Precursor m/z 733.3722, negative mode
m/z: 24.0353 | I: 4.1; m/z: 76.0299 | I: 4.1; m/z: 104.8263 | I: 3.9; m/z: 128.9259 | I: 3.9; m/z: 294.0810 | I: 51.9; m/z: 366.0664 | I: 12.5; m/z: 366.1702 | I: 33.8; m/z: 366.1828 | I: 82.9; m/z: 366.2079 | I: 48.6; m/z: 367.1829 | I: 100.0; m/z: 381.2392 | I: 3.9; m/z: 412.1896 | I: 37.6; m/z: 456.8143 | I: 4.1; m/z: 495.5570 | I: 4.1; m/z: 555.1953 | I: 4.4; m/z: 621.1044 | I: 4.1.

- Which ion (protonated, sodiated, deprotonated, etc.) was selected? [2M-H]-
- What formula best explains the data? C21H25N3O3
- Ion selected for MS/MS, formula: C42H49N6O6-
- What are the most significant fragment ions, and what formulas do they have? 366.1828 C21H24N3O3-; 76.0299 C6H4-
- What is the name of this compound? 1-(4-methylcyclohexyl)-N-[4-(1,3-oxazol-5-yl)phenyl]-5-oxopyrrolidine-3-carboxamide
- Elucidated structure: CC1CCC(N2CC(C(=O)Nc3ccc(-c4cnco4)cc3)CC2=O)CC1
- Which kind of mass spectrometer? Bruker timsTOF Pro 2
- Collision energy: stepped 20/40/60 eV
- CCS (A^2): 276.2
